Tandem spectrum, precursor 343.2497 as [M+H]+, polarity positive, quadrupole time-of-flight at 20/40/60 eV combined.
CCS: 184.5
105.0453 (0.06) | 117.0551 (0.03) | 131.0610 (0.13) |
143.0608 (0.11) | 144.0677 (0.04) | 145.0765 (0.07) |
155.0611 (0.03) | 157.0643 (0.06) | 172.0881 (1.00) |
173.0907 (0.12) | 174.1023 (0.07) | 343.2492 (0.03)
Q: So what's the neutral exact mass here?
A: 342.2420
Q: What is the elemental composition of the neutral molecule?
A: C20H30N4O
Q: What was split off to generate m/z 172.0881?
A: C10H21NO
Q: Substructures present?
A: secondary amine, pyridine, pyrazole
Q: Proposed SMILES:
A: C1(NCc2cn(C)nc2-c2cccnc2)CCOC(C(CC)CC)C1
